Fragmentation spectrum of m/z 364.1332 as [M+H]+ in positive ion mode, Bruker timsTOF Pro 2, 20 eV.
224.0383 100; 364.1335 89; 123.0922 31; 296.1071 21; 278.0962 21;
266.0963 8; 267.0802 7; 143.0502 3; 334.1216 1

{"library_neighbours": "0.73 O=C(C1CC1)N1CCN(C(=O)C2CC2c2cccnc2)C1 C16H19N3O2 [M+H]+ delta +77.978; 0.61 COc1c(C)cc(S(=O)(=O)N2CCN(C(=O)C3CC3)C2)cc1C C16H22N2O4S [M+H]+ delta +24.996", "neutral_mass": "363.1253", "candidate_formulas": "C17H21N3O4S (+1.8 ppm), C9H20ClF2N7O4 (+7.1 ppm), C10H26N3O7PS (+8.3 ppm), C13H23FN5O2PS (-9.6 ppm); 93 CHNOPSFCl formulas within 10 ppm", "formula": "C17H21N3O4S", "smiles": "NS(=O)(=O)c1cc(C(=O)N2CCN(C(=O)C3CC3)C2)cc2c1CCC2"}
